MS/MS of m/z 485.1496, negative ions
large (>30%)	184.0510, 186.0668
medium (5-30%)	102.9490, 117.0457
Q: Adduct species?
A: [M-H]-
Q: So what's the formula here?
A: C26H23ClN6O2
Q: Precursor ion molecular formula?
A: C26H22ClN6O2-
Q: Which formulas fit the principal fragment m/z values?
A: 186.0668 C10H8N3O-; 117.0457 C7H5N2-
Q: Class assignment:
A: Benzenoids > Benzene and substituted derivatives > Anilides
Q: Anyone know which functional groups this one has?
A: amide, benzene ring, aryl chloride
Q: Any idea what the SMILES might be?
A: O=C(Nc1ccc(C2=NCCN2)cc1)c1ccc(C(=O)Nc2ccc(C3=NCCN3)cc2)c(Cl)c1
Q: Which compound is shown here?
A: Wander
Q: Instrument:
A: Orbitrap ID-X
Q: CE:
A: 60% (normalized)
